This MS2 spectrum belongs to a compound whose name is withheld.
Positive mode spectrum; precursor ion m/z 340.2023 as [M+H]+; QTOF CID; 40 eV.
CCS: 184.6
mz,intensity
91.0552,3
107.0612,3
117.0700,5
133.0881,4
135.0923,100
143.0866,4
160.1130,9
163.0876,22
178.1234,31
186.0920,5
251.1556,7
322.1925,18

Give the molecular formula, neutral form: C20H25N3O2. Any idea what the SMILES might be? CC1(c2ccccc2)CN(C(=O)Cc2n[nH]c3c2CCCC3)CCO1.
